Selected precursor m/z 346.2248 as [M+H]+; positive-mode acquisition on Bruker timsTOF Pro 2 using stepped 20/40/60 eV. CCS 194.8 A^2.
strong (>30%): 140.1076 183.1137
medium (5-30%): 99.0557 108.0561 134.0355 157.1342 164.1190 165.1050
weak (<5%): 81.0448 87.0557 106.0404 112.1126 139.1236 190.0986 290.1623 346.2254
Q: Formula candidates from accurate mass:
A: C9H29FN9O2P (+2.7 ppm), C18H27N5O2 (+3.0 ppm), C18H35NOS2 (+4.4 ppm), C13H28ClN9 (+5.5 ppm), C13H27F4N5O (+6.8 ppm); 17 CHNOPSFCl formulas within 10 ppm
Q: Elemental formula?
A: C18H27N5O2
Q: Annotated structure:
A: CC(C)(C)n1cc(C#N)cc1NC(=O)NCCN1CCCCCC1=O
